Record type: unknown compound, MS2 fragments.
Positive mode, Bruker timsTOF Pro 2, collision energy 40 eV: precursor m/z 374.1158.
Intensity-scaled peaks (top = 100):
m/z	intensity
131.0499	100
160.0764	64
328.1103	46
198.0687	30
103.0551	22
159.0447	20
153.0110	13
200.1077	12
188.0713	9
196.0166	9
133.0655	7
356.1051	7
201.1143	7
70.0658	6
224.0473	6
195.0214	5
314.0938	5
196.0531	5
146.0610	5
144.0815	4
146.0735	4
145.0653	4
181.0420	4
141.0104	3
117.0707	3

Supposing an [M+H]+ ion, M works out to 374.1158 - 1.0073 = 373.1085 Da.
Candidates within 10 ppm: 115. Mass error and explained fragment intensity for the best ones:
C15H17F2N3O6 0.0 ppm, 100%
C20H20ClNO4 +1.2 ppm, 100%
C19H20NO5P +1.6 ppm, 100%
Both C20H20ClNO4 and C15H17F2N3O6 account for the product ions equally. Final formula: C20H20ClNO4 (+1.2 ppm, RDBE 11).
Subformula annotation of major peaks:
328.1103 C19H19ClNO2+, loss of formic acid (or H2O + CO) (CH2O2)
200.1077 C13H14NO+, loss of C7H7ClO3
198.0687 C10H13ClNO+, loss of C10H8O3
188.0713 C11H10NO2+, loss of C9H11ClO2
160.0764 C10H10NO+, loss of C10H11ClO3
159.0447 C10H7O2+, loss of C10H14ClNO2
153.0110 C8H6ClO+, loss of C12H15NO3
131.0499 C9H7O+, loss of C11H14ClNO3
103.0551 C8H7+, loss of C12H14ClNO4
These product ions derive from c1(CCC(=O)N2CCC(Oc3ccccc3Cl)C2)ccccc1C(=O)O, molecular formula C20H20ClNO4.
